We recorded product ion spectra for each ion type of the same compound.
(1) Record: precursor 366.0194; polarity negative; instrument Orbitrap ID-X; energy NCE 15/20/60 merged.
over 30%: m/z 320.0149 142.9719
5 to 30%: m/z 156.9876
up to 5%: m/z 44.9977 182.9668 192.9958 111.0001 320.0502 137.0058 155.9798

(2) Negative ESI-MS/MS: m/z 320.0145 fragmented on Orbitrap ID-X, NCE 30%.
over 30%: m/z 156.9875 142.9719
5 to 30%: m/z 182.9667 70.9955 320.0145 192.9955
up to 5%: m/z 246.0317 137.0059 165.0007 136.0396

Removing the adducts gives 321.0212 from 366.0194 as [M+HCOO]-, 321.0218 from 320.0145 as [M-H]-.
- Chemical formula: C15H12ClNO3S
- What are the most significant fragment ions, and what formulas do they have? from the [M+HCOO]- precursor, 320.0149 C15H11ClNO3S-; 156.9876 C7H6ClS-; 142.9719 C6H4ClS-
- Elucidated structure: O=C(CSc1ccc(Cl)cc1)Nc1ccc2c(c1)OCO2
